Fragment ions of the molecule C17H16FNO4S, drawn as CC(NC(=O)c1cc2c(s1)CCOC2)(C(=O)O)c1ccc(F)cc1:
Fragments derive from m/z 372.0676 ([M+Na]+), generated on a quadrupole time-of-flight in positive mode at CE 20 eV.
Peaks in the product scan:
372.0699 (82, C17H16FNNaO4S+), 208.0199 (5), 206.0247 (100, C8H9NNaO2S+), 201.1147 (2), 189.0340 (26), 160.0560 (5), 160.0507 (3)
